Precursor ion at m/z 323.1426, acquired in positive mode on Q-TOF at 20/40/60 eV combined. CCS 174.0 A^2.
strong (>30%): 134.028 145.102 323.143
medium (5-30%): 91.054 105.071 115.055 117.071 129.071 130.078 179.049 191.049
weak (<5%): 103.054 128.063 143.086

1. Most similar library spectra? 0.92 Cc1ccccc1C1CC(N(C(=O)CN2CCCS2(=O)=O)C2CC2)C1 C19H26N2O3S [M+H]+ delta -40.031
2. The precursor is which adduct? [M+H]+
3. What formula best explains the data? C16H22N2O3S
4. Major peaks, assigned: 145.102 C11H13+, 134.028 C4H8NO2S+, 130.078 C10H10+, 129.071 C10H9+, 105.071 C8H9+
5. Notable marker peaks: 91.054 = benzyl/tropylium
6. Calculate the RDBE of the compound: 7
7. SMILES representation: O=S1(=O)CCCN1CC(=O)N1CCCC1c1cccc(C)c1
